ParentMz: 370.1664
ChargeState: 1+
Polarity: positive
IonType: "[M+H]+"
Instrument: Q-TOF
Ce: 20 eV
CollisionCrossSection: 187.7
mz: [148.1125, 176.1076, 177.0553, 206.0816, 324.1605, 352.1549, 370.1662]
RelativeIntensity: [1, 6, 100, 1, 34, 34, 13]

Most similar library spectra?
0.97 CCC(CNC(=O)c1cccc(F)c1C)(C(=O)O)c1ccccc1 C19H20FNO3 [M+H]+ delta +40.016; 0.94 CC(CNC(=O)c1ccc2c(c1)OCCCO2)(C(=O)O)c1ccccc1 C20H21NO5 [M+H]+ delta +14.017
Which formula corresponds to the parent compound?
C21H23NO5
Assign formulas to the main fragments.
352.1549 C21H22NO4+, 324.1605 C20H22NO3+, 177.0553 C10H9O3+, 176.1076 C11H14NO+
Q: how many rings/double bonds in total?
11
Name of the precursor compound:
2-{[(3,4-dihydro-2H-1,5-benzodioxepin-7-yl)formamido]methyl}-2-phenylbutanoic acid
Write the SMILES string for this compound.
CCC(CNC(=O)c1ccc2c(c1)OCCCO2)(C(=O)O)c1ccccc1
